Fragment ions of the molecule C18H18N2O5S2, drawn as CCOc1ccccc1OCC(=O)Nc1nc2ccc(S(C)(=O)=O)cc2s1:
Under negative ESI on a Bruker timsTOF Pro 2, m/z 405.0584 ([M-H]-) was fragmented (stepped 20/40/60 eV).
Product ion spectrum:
(108.023; 0.087) C6H4O2-
(109.030; 0.134) C6H5O2-
(148.010; 0.155) C7H4N2S-
(162.997; 0.241)
(225.988; 0.616)
(226.996; 0.335)
(405.059; 1.000) C18H17N2O5S2-
Ion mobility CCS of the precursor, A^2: 199.8
